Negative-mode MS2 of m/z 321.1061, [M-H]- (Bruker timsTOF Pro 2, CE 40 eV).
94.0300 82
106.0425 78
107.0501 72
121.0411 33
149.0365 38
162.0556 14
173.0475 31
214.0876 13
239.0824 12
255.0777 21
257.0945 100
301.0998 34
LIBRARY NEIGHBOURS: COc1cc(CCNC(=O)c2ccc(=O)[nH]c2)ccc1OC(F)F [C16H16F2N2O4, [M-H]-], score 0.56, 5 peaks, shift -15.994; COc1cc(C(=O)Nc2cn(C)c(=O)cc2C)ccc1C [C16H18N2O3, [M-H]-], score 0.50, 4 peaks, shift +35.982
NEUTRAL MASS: 322.1129
CANDIDATE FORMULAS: C11H19F5N2OS (-1.4 ppm), C16H16F2N2O3 (+1.5 ppm), C13H23ClN2O3S (+4.9 ppm), C14H15F5N2O (+9.1 ppm); 61 CHNOPSFCl formulas within 10 ppm
FORMULA: C16H16F2N2O3
NEUTRAL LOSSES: FH (hydrogen fluoride) to 301.0998
SMILES: Cc1ccc(C(=O)NCc2cccc(OCC(F)F)n2)cc1O
NAME: N-{[6-(2,2-difluoroethoxy)pyridin-2-yl]methyl}-3-hydroxy-4-methylbenzamide
